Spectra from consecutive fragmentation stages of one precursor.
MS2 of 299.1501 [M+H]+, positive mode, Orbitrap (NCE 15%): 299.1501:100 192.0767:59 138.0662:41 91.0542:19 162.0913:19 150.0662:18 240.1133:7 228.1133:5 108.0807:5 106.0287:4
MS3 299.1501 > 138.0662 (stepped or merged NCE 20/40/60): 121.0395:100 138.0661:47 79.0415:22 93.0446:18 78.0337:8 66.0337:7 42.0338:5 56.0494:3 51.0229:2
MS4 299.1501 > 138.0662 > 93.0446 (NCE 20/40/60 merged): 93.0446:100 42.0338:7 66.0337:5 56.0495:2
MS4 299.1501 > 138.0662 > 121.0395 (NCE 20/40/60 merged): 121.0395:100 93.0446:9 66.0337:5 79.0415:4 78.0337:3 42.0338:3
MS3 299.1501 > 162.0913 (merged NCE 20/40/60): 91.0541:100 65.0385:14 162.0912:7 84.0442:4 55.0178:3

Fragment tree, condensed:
C16H19N4O2+ -(C10H11NO)-> C6H8N3O+ -(CH3NO)-> C5H5N2+
C16H19N4O2+ -(C10H11NO)-> C6H8N3O+ -(H3N)-> C6H5N2O+
C16H19N4O2+ -(C6H7N3O)-> C10H12NO+
{"formula": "C16H18N4O2", "smiles": "O=C(CCNNC(=O)c1ccncc1)NCc1ccccc1", "name": "Nialamide"}
